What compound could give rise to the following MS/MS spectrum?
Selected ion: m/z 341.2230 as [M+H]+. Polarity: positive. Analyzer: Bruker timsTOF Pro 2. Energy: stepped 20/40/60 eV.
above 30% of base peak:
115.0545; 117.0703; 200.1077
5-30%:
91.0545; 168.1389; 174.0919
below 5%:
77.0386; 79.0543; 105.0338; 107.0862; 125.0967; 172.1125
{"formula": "C21H28N2O2", "name": "N-[1-(4-ethyl-5-phenyl-1,3-oxazol-2-yl)ethyl]-octahydro-1-benzofuran-4-amine", "smiles": "C1(NC(C)c2nc(CC)c(-c3ccccc3)o2)CCCC2OCCC12"}
